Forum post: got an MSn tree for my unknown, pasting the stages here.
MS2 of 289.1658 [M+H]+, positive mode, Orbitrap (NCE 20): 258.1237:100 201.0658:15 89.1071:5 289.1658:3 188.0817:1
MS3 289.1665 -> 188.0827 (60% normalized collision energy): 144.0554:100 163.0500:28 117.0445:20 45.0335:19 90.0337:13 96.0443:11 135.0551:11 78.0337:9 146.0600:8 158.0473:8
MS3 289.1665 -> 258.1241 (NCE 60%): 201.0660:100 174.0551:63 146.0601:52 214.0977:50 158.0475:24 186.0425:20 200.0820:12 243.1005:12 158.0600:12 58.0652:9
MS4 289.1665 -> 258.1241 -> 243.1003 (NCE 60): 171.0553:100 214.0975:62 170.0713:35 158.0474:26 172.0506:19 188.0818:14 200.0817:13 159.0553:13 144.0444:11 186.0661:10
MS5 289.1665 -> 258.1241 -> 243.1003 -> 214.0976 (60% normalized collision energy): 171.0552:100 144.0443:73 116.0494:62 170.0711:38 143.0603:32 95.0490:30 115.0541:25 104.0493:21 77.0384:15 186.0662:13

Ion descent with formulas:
C15H21N4O2+ -(C5H11NO)-> C10H10N3O+
C15H21N4O2+ -(CH5N)-> C14H16N3O2+ -(CH3)-> C13H13N3O2+ -(CHO)-> C12H12N3O+
FORMULA	C15H20N4O2
SMILES	CNCCN(C)C(=O)c1cn[nH]c1-c1ccc(OC)cc1
